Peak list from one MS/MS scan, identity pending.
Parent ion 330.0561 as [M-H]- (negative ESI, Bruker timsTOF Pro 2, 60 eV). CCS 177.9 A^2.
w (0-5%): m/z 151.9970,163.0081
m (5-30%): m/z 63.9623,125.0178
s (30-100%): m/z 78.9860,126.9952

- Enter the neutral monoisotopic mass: 331.0645
- Identify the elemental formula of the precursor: C14H17ClNO4S-
- Write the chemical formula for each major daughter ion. 78.9860 CH3O2S-, 63.9623 O2S-
- Composition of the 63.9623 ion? O2S-
- Which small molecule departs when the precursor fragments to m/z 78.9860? C13H14ClNO2
- Which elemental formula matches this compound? C14H18ClNO4S
- Total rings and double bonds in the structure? 6
- Groups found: amide; benzene ring; aryl chloride
- Proposed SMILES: CC(NC(=O)CS(=O)(=O)c1ccc(Cl)cc1)C1CCCO1
